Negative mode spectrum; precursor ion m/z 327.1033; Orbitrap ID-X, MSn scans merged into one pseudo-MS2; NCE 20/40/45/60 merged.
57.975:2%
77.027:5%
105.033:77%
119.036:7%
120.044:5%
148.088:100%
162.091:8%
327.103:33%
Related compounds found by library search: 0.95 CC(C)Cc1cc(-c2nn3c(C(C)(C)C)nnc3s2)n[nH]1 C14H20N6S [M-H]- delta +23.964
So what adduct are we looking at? [M-H]-
Identify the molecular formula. C15H16N6OS
Structural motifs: furan, pyrazole
Structure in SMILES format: Cc1occc1-c1nnc2sc(-c3cc(CC(C)C)[nH]n3)nn12
